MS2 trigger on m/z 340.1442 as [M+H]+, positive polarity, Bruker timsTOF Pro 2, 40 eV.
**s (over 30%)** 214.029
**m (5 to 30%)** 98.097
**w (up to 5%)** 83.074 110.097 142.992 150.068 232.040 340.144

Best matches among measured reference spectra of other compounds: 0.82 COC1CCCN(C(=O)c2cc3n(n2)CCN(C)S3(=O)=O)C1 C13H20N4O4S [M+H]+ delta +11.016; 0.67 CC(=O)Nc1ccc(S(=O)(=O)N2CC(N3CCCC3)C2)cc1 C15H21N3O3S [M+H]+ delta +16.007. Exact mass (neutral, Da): 339.1365. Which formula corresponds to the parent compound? C14H21N5O3S. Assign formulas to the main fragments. 214.029 C7H8N3O3S+, 98.097 C6H12N+. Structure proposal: CN(C)C1C2CN(C(=O)c3cc4n(n3)CCN(C)S4(=O)=O)CC21.
